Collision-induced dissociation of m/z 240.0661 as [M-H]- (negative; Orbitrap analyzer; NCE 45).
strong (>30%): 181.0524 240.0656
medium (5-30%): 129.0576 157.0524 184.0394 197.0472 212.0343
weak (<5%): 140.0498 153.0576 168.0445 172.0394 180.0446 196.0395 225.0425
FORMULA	C14H11NO3
NP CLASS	Alkaloids > Tryptophan alkaloids > Carbazole alkaloids
GROUPS	ester, phenol, methoxy, benzene ring, indole
SMILES	COC(=O)c1cc(O)c2[nH]c3ccccc3c2c1
NAME	Clausine E
